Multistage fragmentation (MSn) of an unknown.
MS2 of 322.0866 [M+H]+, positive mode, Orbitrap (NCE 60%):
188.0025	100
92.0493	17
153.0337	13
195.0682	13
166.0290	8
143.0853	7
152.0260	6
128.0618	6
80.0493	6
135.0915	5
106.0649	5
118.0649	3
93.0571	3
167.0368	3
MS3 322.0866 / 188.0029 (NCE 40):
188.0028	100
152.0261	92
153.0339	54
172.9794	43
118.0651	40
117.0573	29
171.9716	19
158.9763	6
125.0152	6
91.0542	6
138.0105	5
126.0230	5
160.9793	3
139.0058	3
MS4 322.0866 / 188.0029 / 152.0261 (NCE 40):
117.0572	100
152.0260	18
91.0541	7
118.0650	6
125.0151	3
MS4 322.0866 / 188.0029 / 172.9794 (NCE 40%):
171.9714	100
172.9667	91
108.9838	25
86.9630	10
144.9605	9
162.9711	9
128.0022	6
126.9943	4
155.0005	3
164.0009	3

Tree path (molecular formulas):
C16H18Cl2N3+, minus C8H10N2 gives C8H8Cl2N+, minus ClH gives C8H7ClN+
C16H18Cl2N3+, minus C8H10N2 gives C8H8Cl2N+, minus CH3 gives C7H5Cl2N+
1. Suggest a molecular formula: C16H17Cl2N3
2. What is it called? 1-(2,3-dichlorophenyl)-4-[(pyridin-4-yl)methyl]piperazine
3. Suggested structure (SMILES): Clc1cccc(N2CCN(Cc3ccncc3)CC2)c1Cl
